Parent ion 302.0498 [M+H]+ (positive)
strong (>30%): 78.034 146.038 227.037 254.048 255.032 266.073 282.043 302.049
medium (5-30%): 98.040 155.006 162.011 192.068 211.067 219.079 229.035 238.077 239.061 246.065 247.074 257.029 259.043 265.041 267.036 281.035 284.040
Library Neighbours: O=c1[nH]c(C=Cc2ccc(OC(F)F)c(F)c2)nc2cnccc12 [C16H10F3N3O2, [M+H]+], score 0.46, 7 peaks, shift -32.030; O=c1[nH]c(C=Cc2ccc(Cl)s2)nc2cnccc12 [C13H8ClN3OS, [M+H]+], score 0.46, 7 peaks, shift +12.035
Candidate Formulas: C9H17Cl2N3O2S (+2.2 ppm), C15H9ClFN3O (+2.3 ppm), C12H13ClFN3OS (-8.9 ppm); 53 CHNOPSFCl formulas within 10 ppm
Formula: C15H9ClFN3O
Neutral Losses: FH (hydrogen fluoride) to 282.043, ClH (hydrogen chloride) to 266.073
Rdbe: 12
Groups: benzene ring; pyridine; pyrimidine; aryl fluoride; aryl chloride
Smiles: O=c1[nH]c(C=Cc2c(F)cccc2Cl)nc2cnccc12
Name: 2-[2-(2-chloro-6-fluorophenyl)ethenyl]-3H,4H-pyrido[3,4-d]pyrimidin-4-one
Instrument: Bruker timsTOF Pro 2
Collision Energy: 40 eV
Ccs: 170.8
